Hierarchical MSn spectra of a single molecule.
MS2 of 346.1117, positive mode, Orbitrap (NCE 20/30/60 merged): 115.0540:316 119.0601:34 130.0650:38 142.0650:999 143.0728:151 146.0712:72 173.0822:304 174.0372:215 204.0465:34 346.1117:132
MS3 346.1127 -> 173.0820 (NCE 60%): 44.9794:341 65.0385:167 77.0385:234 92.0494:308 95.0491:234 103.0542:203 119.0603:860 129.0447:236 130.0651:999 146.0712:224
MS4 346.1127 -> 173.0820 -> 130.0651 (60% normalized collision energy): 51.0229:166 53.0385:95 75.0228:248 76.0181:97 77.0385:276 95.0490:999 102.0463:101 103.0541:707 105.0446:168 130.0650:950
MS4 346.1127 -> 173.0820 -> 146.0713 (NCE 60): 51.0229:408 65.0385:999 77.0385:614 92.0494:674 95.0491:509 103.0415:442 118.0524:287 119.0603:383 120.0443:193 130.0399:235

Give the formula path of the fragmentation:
C19H16N5S+ -(C10H7NS)-> C9H9N4+ -(HN3)-> C9H8N+
C19H16N5S+ -(C10H7NS)-> C9H9N4+ -(CHN)-> C8H8N3+
1. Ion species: [M+H]+
2. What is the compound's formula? C19H15N5S
3. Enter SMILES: Cn1c2ccccc2n2c(SCc3cnc4ccccc4c3)nnc12
